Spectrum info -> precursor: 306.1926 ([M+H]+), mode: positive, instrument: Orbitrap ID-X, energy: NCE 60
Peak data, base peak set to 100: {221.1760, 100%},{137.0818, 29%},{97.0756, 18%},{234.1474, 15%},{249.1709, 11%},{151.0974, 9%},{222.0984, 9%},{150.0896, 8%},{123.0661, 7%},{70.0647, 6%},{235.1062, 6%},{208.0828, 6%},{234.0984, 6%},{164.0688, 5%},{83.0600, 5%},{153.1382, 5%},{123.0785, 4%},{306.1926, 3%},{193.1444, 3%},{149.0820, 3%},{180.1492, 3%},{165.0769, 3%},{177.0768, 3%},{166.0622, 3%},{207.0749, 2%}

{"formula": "C15H23N5O2", "smiles": "CCCCCN1CCCn2c1nc1c2c(=O)n(C)c(=O)n1C"}
